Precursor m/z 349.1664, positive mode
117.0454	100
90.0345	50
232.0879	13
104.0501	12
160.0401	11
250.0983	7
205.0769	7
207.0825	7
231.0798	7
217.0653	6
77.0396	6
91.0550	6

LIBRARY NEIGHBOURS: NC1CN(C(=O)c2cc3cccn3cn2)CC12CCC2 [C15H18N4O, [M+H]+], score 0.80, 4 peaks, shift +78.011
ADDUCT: [M+H]+
FORMULA: C20H20N4O2
FRAGMENTS: 232.0879 C15H10N3+; 117.0454 C7H5N2+; 90.0345 C6H4N+
DIAGNOSTIC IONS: 77.0396 = phenyl
SMILES: Cc1nc(C(=O)Nc2cccc(C(=O)N3CCCC3)c2C)ccc1C#N
NAME: 5-cyano-6-methyl-N-[2-methyl-3-(pyrrolidine-1-carbonyl)phenyl]pyridine-2-carboxamide
INSTRUMENT: Bruker timsTOF Pro 2
COLLISION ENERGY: 60 eV
CCS: 193.2
